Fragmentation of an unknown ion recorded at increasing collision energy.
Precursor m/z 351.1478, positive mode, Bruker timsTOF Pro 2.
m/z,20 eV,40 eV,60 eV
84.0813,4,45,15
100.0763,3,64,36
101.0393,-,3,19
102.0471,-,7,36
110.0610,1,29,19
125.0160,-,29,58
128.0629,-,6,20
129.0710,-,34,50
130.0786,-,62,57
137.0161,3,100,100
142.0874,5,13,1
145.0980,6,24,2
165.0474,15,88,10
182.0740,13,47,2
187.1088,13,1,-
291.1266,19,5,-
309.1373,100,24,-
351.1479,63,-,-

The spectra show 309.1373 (C16H22ClN2O2+) as the strongest signal at low energy, with 137.0161 (C8H6Cl+) taking its place at high energy.
{"adduct": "[M+H]+", "fragments": "309.1373 C16H22ClN2O2+, 291.1266 C16H20ClN2O+, 187.1088 C8H15N2O3+, 182.0740 C10H13ClN+, 165.0474 C10H10Cl+, 145.0980 C6H13N2O2+, 142.0874 C7H12NO2+, 137.0161 C8H6Cl+", "formula": "C18H23ClN2O3", "smiles": "CC(=O)N1CCCC(O)(C(=O)NCC2(c3ccc(Cl)cc3)CC2)C1"}
